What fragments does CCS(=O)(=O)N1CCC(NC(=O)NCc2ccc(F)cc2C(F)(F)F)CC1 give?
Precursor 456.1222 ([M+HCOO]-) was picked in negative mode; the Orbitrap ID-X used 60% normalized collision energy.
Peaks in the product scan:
intense (30-100%):
44.9977 93.0010 [C2H5O2S-]
moderate (5-30%):
63.9619 [O2S-] 68.9951 [CF3-] 70.0657 [C4H8N-] 108.0119 [C2H6NO2S-] 145.0263 163.0168 163.0537 191.0853 [C7H15N2O2S-]
faint (0-5%):
41.9982 [CNO-] 64.9699 [HO2S-] 152.0311 161.0385 198.0162
